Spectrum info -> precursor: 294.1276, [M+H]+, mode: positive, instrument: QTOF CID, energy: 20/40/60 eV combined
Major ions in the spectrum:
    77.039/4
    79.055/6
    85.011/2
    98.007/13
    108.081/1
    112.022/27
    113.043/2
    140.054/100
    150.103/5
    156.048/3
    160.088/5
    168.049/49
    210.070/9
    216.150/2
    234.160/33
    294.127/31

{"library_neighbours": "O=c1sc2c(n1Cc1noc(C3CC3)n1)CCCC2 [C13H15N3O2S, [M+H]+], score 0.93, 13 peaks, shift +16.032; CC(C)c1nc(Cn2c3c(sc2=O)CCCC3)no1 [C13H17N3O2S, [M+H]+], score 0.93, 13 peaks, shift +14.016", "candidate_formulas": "C14H16F5N (+0.1 ppm), C14H19N3O2S (+1.8 ppm), C12H24NO3PS (-3.8 ppm), C13H24ClNO2S (-4.4 ppm), C6H18ClF2N7O2 (+8.4 ppm); 28 CHNOPSFCl formulas within 10 ppm", "formula": "C14H19N3O2S", "fragments": "168.049 C8H10NOS+; 140.054 C7H10NS+; 112.022 C5H6NS+", "smiles": "CC(C)(C)c1nc(Cn2c3c(sc2=O)CCCC3)no1"}
